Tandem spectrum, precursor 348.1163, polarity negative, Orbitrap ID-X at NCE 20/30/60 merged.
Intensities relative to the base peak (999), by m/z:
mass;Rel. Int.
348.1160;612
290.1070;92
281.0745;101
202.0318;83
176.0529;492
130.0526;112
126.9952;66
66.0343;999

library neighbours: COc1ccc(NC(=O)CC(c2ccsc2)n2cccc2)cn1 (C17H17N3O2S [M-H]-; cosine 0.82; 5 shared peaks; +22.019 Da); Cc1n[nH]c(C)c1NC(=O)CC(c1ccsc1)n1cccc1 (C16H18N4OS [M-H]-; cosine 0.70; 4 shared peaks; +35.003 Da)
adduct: [M-H]-
candidate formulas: C22H20ClNO (+0.7 ppm), C10H17F2N9OS (-2.6 ppm), C20H19N3OS (-3.7 ppm); 40 CHNOPSFCl formulas within 5 ppm
formula: C20H19N3OS
fragments: 176.0529 C10H10NS-; 130.0526 C8H6N2-; 66.0343 C4H4N-
smiles: Cn1ccc2cc(NC(=O)CC(c3ccsc3)n3cccc3)ccc21
